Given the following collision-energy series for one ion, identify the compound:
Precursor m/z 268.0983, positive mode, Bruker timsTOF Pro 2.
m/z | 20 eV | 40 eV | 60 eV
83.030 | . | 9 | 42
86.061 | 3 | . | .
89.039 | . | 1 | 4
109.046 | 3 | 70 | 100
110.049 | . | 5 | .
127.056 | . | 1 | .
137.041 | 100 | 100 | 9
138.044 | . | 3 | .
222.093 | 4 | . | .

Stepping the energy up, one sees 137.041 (C8H6FO+) lose its lead to 109.046 (C7H6F+).
- How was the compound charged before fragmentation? [M+H]+
- Identify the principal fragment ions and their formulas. 137.041 C8H6FO+; 109.046 C7H6F+
- Best-fit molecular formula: C13H14FNO4
- In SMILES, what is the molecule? Cc1ccc(C(=O)N2CCOCC2C(=O)O)cc1F
